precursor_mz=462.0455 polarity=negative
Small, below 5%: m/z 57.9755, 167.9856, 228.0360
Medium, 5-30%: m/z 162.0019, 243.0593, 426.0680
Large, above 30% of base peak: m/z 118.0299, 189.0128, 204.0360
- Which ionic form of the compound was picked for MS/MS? [M+Cl]-
- Possible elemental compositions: C21H18ClN3O3S (+0.8 ppm), C11H19F2NO14 (-3.0 ppm), C11H10F5N9O4 (-3.5 ppm), C21H12F3N3O4 (-4.4 ppm), C11H16ClF6N7S (-4.6 ppm); 133 CHNOPSFCl formulas within 5 ppm
- Which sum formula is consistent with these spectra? C21H18ClN3O3S
- Can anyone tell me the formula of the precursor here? C21H18Cl2N3O3S-
- Which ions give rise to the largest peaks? 426.0680 C21H17ClN3O3S-; 243.0593 C13H11N2OS-; 167.9856 C7H3ClNO2-; 118.0299 C7H4NO-
- So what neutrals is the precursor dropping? ClH (hydrogen chloride) to 426.0680
- Detected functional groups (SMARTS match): amide; methoxy; benzene ring; imidazole; thiazole; aryl chloride
- Write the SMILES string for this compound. COc1ccc(-c2cn3c(CC(=O)Nc4ccc(OC)c(Cl)c4)csc3n2)cc1
- MS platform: Orbitrap ID-X, MSn scans merged into one pseudo-MS2
- Collision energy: merged NCE 15/20/40/60
